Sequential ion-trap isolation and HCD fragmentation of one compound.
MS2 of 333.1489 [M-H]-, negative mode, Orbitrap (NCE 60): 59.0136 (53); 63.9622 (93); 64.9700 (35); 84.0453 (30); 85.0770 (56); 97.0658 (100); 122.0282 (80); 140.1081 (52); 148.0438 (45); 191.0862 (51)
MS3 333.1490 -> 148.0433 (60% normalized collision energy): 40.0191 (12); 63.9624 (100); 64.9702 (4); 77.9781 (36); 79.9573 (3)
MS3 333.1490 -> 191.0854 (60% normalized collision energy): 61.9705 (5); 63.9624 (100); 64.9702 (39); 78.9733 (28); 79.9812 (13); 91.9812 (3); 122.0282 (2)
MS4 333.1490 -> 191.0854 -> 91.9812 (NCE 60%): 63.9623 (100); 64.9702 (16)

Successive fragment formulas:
C14H25N2O5S- -(C9H15NO3)-> C5H10NO2S-
C14H25N2O5S- -(C7H10O3)-> C7H15N2O2S- -(C6H13N)-> CH2NO2S-
Which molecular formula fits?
C14H26N2O5S
Annotated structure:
CCCS(=O)(=O)N1CCN(C(=O)CC(C)(C)CC(=O)O)CC1
